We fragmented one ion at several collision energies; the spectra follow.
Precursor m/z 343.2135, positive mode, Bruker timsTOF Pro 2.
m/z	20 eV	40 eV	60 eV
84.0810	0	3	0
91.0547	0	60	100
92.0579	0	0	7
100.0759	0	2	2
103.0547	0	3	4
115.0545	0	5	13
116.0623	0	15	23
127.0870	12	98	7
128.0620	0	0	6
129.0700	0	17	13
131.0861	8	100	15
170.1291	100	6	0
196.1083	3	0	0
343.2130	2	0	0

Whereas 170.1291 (C8H16N3O+) is the most intense fragment under gentle conditions, 91.0547 (C7H7+) prevails under harsh ones.
Q: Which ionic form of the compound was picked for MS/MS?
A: [M+H]+
Q: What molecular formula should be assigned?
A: C19H26N4O2
Q: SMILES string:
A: CC(NC(=O)NC1CC(c2ccccc2)C1)c1nc(C(C)(C)C)no1
